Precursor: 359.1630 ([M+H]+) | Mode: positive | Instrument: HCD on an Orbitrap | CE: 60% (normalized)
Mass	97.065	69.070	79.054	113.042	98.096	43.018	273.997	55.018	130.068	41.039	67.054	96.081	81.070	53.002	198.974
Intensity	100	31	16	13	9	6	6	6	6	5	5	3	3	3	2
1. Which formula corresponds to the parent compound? C16H26N2O5S
